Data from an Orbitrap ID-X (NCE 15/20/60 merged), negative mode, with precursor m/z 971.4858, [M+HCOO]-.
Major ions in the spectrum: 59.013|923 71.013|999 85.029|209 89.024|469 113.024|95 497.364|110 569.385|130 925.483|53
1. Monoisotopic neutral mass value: 926.4875
2. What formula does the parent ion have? C48H75O20-
3. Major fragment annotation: 497.364 C32H49O4-; 113.024 C5H5O3-; 85.029 C4H5O2-; 71.013 C3H3O2-; 59.013 C2H3O2-
4. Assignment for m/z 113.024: C5H5O3-
5. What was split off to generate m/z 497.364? C16H26O16
6. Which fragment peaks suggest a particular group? 113.024 = hexuronic-acid or hexose ring fragment; 59.013 = acetate or sugar cross-ring ion
7. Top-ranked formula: C47H74O18
8. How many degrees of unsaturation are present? 11
9. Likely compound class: Organic oxygen compounds / Organooxygen compounds
10. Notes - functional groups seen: carboxylic acid; ester; alcohol; glycoside
11. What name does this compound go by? Chikusetsusaponin-Ib
12. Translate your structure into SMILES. CC1(C)CCC2(C(=O)O)CCC3(C)C(=CCC4C5(C)CCC(OC6OC(C(=O)OC7OC(CO)C(O)C(O)C7O)C(OC7OC(CO)C(O)C7O)C(O)C6O)C(C)(C)C5CCC43C)C2C1
